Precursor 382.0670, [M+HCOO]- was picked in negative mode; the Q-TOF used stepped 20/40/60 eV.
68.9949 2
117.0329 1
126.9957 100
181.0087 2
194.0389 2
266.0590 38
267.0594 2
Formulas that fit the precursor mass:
C14H15ClF3NO3 (-1.4 ppm), C10H21Cl2NO7 (-2.1 ppm), C8H18F2N3O5PS (+4.5 ppm); 95 CHNOPSFCl formulas within 10 ppm
Best-fit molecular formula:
C14H15ClF3NO3
Fragmentation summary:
266.0590 C13H13ClNO3-; 126.9957 C6H4ClO-
Can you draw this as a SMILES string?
CC(Oc1cccc(Cl)c1)C(=O)N1CCC(O)(C(F)(F)F)C1
